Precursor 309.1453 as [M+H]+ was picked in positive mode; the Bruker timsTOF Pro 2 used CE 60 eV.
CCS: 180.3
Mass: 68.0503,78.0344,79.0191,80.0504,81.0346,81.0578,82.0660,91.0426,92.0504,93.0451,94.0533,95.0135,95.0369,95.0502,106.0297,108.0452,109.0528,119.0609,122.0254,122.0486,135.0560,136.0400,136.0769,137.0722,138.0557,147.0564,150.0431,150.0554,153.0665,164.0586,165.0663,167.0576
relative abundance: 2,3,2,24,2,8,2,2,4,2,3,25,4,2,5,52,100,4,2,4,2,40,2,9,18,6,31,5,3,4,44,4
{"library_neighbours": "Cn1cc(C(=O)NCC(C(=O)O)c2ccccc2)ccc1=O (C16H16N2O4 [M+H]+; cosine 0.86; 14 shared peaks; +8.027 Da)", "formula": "C15H20N2O5", "fragments": "165.0663 C8H9N2O2+, 150.0431 C7H6N2O2+, 138.0557 C7H8NO2+, 136.0400 C7H6NO2+, 109.0528 C6H7NO+, 108.0452 C6H6NO+, 95.0135 C5H3O2+, 80.0504 C5H6N+", "rdbe": "7", "smiles": "Cn1cc(C(=O)NCC(C(=O)O)C2CCOCC2)ccc1=O"}
